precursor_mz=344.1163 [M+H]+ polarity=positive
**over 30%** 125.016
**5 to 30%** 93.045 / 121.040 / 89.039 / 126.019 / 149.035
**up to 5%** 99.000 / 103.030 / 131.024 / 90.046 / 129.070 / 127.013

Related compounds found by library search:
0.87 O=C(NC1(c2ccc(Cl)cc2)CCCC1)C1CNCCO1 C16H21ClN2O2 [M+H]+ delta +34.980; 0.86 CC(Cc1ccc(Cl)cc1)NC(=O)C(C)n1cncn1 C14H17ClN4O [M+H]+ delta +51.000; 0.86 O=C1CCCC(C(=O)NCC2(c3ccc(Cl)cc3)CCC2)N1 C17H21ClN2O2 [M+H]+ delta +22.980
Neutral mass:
343.1088
Empirical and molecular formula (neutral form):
C18H18ClN3O2
List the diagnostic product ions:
125.016 = chlorobenzyl
What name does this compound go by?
N3-{[1-(4-chlorophenyl)cyclobutyl]methyl}pyridine-2,3-dicarboxamide
Proposed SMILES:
NC(=O)c1ncccc1C(=O)NCC1(c2ccc(Cl)cc2)CCC1
Instrument:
Bruker timsTOF Pro 2
CE:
60 eV
CCS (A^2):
177.9
